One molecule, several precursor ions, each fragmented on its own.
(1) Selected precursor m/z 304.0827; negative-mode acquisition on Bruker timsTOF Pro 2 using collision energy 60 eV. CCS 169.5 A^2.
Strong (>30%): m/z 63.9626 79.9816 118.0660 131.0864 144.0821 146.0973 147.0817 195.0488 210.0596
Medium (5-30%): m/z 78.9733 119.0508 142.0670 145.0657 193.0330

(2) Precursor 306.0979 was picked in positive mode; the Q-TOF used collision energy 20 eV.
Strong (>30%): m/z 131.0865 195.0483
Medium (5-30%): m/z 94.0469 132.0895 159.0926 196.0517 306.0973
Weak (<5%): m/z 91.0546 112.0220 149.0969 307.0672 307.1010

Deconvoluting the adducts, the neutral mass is 305.0900 from 304.0827 as [M-H]-, 305.0906 from 306.0979 as [M+H]+.
Molecular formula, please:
C13H17F2NO3S
Peak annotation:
from the [M+H]+ precursor, 112.0220 C5H6NS+, 94.0469 C3H6F2N+, 91.0546 C7H7+
Inferred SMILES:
O=S(=O)(NCC(F)(F)CO)c1ccc2c(c1)CCCC2
